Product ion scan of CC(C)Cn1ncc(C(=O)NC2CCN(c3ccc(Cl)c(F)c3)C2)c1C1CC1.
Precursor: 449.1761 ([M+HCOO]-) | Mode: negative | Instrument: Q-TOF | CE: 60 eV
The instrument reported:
[107.061, 100] = C6H7N2-
[144.003, 42] = C6H4ClFN-
[148.049, 3]
[158.019, 16] = C7H6ClFN-
[161.109, 9] = C10H13N2-
[163.124, 95] = C10H15N2-
[170.019, 11] = C8H6ClFN-
[211.043, 5] = C10H9ClFN2-
